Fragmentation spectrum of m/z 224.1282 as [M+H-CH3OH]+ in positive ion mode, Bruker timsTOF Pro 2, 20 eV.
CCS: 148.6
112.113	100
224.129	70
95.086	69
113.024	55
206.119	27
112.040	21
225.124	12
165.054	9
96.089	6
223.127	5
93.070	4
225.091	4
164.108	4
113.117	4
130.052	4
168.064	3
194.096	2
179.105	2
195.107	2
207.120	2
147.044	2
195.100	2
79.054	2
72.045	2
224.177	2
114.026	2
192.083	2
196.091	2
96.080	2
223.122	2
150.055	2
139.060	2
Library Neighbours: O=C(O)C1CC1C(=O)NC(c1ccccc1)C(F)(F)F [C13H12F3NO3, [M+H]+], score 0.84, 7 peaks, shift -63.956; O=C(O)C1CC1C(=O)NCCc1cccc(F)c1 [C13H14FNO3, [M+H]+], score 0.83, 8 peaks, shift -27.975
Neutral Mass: 255.1471
Formula: C13H21NO4
Fragments: 113.024 C5H5O3+; 112.113 C7H14N+; 95.086 C7H11+
Smiles: COC1(C)CC(NC(=O)C2CC2C(=O)O)C1(C)C
